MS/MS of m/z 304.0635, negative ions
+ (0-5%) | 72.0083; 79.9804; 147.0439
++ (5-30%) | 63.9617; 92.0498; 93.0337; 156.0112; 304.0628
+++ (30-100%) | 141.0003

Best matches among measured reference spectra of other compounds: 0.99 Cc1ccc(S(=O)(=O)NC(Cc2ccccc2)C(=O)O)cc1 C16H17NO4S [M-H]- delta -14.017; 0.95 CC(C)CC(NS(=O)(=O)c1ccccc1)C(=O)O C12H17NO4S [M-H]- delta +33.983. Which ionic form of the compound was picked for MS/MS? [M-H]-. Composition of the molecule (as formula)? C15H15NO4S. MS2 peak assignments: 156.0112 C6H6NO2S-; 147.0439 C9H7O2-; 141.0003 C6H5O2S-; 63.9617 O2S-. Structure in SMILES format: O=C(O)C(Cc1ccccc1)NS(=O)(=O)c1ccccc1. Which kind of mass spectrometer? Orbitrap ID-X. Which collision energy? NCE 20/30/60 merged.
